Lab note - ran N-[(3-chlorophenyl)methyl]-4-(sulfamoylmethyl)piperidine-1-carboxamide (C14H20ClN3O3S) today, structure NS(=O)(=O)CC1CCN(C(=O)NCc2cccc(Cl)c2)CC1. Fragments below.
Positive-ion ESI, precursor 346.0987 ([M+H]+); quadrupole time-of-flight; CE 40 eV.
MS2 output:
69.070:2
79.054:5
81.070:14
82.066:11
95.049:4
96.081:4
98.097:100
106.065:3
114.092:2
124.076:7
125.016:28
162.059:25
179.085:49
205.064:2
